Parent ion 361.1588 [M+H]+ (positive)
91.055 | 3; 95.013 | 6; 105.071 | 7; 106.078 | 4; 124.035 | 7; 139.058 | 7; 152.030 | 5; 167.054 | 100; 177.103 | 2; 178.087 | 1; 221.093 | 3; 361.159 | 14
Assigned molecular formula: C19H24N2O3S
RDBE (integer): 9
What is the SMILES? CC(C)(C)c1ccc(C(=O)NC2CCN(C(=O)c3ccoc3)CC2)s1
MS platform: Bruker timsTOF Pro 2
Collision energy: 20/40/60 eV combined
Collision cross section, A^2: 190.0
